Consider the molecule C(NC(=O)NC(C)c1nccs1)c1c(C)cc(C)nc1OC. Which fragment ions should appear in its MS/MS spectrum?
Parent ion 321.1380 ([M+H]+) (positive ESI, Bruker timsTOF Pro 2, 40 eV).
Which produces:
m_z <- c(77.039, 86.006, 93.071, 107.073, 112.022, 114.018, 120.082, 122.097, 129.049, 138.092, 150.092, 193.097)
rel <- c(5, 8, 7, 9, 89, 5, 94, 21, 5, 8, 100, 9)
